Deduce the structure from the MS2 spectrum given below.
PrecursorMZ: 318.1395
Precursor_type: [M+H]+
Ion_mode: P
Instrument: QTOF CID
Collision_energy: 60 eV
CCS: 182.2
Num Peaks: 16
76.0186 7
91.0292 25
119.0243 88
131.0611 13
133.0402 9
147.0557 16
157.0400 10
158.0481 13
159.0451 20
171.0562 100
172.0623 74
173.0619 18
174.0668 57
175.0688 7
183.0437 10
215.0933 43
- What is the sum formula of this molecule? C15H19N5OS
- List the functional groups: urea; thioether; pyridine; pyrazole
- Structure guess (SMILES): Cc1cc(C)n(-c2ccc(NC(=O)N3CCSCC3)cn2)n1
